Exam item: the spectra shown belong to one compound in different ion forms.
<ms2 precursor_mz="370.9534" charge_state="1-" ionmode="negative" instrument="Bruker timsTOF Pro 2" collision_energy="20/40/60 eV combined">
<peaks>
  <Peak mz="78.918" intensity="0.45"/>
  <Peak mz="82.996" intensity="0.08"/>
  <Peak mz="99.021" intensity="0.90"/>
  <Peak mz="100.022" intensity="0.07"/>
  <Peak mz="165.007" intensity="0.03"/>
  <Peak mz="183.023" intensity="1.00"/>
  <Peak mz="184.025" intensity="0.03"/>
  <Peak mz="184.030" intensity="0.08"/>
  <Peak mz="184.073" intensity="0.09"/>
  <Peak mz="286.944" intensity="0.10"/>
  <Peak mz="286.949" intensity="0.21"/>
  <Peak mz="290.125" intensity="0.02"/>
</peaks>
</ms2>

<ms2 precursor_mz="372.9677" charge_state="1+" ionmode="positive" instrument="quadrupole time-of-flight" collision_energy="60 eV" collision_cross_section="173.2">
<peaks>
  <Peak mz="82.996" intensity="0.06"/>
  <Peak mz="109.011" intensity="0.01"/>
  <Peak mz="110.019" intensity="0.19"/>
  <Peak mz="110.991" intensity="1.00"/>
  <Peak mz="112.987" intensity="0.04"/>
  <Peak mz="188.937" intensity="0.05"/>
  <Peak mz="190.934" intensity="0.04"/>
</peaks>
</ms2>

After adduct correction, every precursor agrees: 371.9607 from 370.9534 as [M-H]-; 371.9604 from 372.9677 as [M+H]+.
Question: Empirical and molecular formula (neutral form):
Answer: C13H13BrN2O2S2
Question: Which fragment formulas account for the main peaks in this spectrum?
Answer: from the [M-H]- precursor, 286.949 C9H8BrN2O2S-, 183.023 C7H7N2O2S-, 99.021 C3H3N2O2-, 82.996 C4H3S-, 78.918 Br-
Question: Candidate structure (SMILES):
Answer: O=C(CNC(=O)c1cccs1)NCCc1ccc(Br)s1
